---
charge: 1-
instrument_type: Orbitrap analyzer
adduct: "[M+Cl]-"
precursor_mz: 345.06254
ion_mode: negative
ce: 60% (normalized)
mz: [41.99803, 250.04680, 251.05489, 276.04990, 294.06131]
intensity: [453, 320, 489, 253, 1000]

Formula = C15H13F3N2O2
Precursor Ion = C15H13ClF3N2O2-
Fragments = 294.06131 C14H9F3N2O2-, 41.99803 CNO-
Groups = amide; methoxy; aniline nitrogen; benzene ring; trifluoromethyl
Smiles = COc1ccc(Nc2cccc(C(F)(F)F)c2)c(C(N)=O)c1
